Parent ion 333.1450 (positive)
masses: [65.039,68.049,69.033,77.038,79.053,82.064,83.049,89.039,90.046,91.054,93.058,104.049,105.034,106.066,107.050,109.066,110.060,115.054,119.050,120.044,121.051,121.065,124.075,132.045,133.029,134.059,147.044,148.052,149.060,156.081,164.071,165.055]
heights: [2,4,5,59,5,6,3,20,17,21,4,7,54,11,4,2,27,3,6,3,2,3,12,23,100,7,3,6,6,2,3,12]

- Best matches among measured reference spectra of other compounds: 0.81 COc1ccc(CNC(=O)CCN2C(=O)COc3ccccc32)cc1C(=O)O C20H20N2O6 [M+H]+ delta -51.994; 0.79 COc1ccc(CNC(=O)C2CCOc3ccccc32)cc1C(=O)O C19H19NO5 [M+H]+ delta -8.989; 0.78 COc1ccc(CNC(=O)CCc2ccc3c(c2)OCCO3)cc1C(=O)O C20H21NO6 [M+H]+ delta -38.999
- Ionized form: [M+H]+
- Formula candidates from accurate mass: C17H20N2O5 (+1.5 ppm), C14H24ClF3O3 (+3.4 ppm), C16H21N4O2P (-7.5 ppm); 60 CHNOPSFCl formulas within 10 ppm
- Molecular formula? C17H20N2O5
- Which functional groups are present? carboxylic acid, amide, methoxy, benzene ring
- What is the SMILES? COc1ccc(CNC(=O)CCc2c(C)noc2C)cc1C(=O)O
- MS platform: Bruker timsTOF Pro 2
- CE: 60 eV
- Collision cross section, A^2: 169.5
